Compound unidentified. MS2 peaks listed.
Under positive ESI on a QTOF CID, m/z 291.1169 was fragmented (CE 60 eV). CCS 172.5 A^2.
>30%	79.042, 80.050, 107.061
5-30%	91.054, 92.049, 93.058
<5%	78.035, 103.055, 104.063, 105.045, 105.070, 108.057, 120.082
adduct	[M+H]+
formula	C15H18N2O2S
groups	sulfonamide; benzene ring; pyridine
smiles	Cc1cc(C)c(S(=O)(=O)NCc2cccnc2)cc1C
